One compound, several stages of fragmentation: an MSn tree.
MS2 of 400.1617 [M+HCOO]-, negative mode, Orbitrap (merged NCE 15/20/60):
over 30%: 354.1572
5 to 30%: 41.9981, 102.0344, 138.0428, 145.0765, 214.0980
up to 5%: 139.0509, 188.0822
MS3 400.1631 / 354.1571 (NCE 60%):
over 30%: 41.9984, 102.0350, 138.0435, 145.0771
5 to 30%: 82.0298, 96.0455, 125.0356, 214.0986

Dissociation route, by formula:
C19H22N5O5-, minus CH2O2 gives C18H20N5O3-
{"formula": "C18H21N5O3", "smiles": "CN1C(=O)NC2(CCN(C(=O)c3cc(C#N)cc(N(C)C)c3)CC2)C1=O"}
